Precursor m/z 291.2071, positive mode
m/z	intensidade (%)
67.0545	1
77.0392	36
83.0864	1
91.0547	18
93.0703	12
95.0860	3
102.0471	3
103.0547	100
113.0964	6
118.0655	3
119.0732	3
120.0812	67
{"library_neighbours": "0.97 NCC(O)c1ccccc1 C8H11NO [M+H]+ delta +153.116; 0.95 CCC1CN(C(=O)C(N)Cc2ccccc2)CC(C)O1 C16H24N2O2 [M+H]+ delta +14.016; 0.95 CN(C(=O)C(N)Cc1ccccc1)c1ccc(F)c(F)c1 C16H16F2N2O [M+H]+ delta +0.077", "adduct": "[M+H]+", "formula": "C17H26N2O2", "precursor_ion": "C17H27N2O2+", "fragments": "120.0812 C8H10N+, 103.0547 C8H7+, 93.0703 C7H9+, 91.0547 C7H7+, 77.0392 C6H5+", "smiles": "CN(CCC1CCOCC1)C(=O)C(N)Cc1ccccc1", "instrument": "Bruker timsTOF Pro 2", "collision_energy": "60 eV", "ccs": "171.2"}
